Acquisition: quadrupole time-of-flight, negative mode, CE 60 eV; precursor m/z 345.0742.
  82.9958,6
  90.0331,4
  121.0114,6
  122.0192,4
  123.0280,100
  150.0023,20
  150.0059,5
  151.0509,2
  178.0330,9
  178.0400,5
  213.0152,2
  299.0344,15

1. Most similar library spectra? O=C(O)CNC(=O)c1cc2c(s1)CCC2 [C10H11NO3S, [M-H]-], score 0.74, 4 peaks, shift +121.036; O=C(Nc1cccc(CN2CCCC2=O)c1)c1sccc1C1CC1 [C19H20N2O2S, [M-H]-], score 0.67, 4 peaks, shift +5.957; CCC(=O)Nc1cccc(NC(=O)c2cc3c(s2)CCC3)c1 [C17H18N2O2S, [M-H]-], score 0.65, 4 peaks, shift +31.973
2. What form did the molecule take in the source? [M-H]-
3. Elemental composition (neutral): C17H18N2O2S2
4. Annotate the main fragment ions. 299.0344 C15H11N2OS2-, 178.0330 C9H8NOS-, 150.0023 C7H4NOS-, 123.0280 C7H7S-, 122.0192 C7H6S-, 121.0114 C7H5S-, 82.9958 C4H3S-
5. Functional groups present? amide, thiophene
6. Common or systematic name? 2-{4H,5H,6H-cyclopenta[b]thiophene-2-amido}-4,5,6,7-tetrahydro-1-benzothiophene-3-carboxamide
7. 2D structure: NC(=O)c1c(NC(=O)c2cc3c(s2)CCC3)sc2c1CCCC2
